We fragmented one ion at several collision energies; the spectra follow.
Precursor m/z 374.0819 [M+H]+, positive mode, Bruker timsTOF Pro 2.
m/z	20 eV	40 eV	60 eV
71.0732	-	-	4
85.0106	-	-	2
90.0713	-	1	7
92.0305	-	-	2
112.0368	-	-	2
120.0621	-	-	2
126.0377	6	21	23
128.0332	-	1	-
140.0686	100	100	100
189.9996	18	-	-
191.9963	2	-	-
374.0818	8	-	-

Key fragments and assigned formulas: 189.9996 C6H8NO2S2+, 140.0686 C5H9F3N+. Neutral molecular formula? C12H18F3N3O3S2. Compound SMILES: CN(CC(F)(F)F)C(C)C(=O)NCc1ccc(S(=O)(=O)NC)s1.
